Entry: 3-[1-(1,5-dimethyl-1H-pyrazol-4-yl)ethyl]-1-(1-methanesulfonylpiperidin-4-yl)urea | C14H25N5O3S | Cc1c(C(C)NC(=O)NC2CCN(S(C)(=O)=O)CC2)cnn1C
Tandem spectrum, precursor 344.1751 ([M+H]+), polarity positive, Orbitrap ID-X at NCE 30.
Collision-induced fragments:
| m/z | rel. int. |
|---|---|
| 123.0913 | 100 |
| 97.0757 | 86 |
| 44.0494 | 15 |
